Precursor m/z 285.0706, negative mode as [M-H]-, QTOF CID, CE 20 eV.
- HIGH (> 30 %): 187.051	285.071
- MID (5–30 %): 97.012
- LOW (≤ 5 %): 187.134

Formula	C15H14N2O2S
Fragments	187.051 C10H7N2O2-; 97.012 C5H5S-
Smiles	Cc1ccc(C(=O)Nc2ccc3c(c2)CCC(=O)N3)s1
